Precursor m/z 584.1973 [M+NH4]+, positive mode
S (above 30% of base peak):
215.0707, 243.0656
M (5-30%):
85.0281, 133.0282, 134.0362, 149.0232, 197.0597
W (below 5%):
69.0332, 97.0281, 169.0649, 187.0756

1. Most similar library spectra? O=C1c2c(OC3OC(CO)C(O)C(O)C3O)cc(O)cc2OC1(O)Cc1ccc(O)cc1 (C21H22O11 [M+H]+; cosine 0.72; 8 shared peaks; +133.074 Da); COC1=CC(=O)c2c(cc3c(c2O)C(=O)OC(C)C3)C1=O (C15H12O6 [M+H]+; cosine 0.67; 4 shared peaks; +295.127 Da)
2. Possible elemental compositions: C26H30O14 (-0.1 ppm), C29H28F5O4P (-1.9 ppm), C26H38ClF2O3PS2 (-3.9 ppm); 370 CHNOPSFCl formulas within 5 ppm
3. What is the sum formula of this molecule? C26H30O14
4. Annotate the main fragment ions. 243.0656 C14H11O4+; 215.0707 C13H11O3+; 149.0232 C8H5O3+; 133.0282 C8H5O2+; 85.0281 C4H5O2+
5. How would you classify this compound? Phenylpropanoids and polyketides / 2-arylbenzofuran flavonoids
6. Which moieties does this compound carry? phenol; alcohol; glycoside; benzene ring; furan
7. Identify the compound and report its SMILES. OCC1OC(Oc2cc(O)cc(-c3cc4ccc(OC5OC(CO)C(O)C(O)C5O)cc4o3)c2)C(O)C(O)C1O
8. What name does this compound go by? Mulberroside F
9. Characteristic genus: Morus
10. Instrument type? Orbitrap ID-X
11. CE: 60% (normalized)
